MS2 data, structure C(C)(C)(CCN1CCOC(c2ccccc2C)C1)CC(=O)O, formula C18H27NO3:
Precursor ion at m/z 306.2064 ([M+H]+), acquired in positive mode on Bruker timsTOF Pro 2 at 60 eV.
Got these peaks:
LARGE (30-100%)	91.0555 [C7H7+], 105.0708 [C8H9+], 115.0552 [C9H7+], 116.0620 [C9H8+], 117.0707 [C9H9+], 118.0675 [C8H8N+], 128.0630 [C10H8+], 130.0661 [C9H8N+], 131.0739 [C9H9N+], 132.0810 [C9H10N+], 133.0893 [C9H11N+], 144.0817 [C10H10N+]
MEDIUM (5-30%)	83.0862 [C6H11+], 87.0812 [C5H11O+], 103.0548 [C8H7+], 117.0579 [C8H7N+], 119.0738 [C8H9N+], 119.0866 [C9H11+], 134.0968 [C9H12N+], 146.0970 [C10H12N+]
Ion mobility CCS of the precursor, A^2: 174.7
